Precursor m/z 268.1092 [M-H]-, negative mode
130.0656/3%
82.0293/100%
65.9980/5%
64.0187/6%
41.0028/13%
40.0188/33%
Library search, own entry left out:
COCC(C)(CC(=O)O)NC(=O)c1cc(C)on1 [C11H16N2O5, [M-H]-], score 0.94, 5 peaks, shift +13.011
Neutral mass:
269.1164
Candidate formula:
C15H15N3O2
Structure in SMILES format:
c1(C)cc(CNC(=O)c2cc3cc(C)ccc3[nH]2)no1
Instrument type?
Orbitrap ID-X
Collision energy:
NCE 60
